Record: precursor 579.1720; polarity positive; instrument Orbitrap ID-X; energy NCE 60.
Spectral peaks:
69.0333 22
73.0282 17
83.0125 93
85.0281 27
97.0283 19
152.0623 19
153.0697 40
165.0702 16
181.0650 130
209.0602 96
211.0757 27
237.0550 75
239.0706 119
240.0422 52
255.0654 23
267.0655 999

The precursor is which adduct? [M+H]+
Monoisotopic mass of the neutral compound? 578.1636
The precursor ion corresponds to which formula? C27H31O14+
What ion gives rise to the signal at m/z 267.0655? C16H11O4+
What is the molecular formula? C27H30O14
Class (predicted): Benzenoids > Anthracenes > Anthraquinones
Anyone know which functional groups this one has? ketone; alcohol; methoxy; glycoside; benzene ring
Identify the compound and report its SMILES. COc1c(CO)c(OC2OC(COC3OCC(O)C(O)C3O)C(O)C(O)C2O)cc2c1C(=O)c1ccccc1C2=O
Title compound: damnacanthol-3-O-beta-primeveroside
In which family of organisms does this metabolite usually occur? Rubiaceae
